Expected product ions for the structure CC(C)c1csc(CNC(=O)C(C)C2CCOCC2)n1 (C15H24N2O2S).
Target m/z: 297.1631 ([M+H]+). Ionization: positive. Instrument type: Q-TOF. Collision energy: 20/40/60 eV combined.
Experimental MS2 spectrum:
big peaks [30-100%]: m/z 83.049 [C5H7O+] 140.053 [C7H10NS+] 297.164 [C15H25N2O2S+]
mid-size peaks [5-30%]: m/z 95.086 [C7H11+] 97.065 [C6H9O+] 113.097 [C7H13O+] 141.092 [C8H13O2+] 157.080 [C7H13N2S+]
small peaks [0-5%]: m/z 85.011 99.027
